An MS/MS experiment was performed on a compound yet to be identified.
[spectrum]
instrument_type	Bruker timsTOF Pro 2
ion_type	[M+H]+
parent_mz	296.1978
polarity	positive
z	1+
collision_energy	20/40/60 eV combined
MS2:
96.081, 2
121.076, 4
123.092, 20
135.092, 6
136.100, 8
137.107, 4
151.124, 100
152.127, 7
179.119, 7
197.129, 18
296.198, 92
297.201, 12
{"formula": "C15H25N3O3", "smiles": "CCCN(CC(=O)O)C(=O)Cc1c(CC)nn(C)c1CC"}
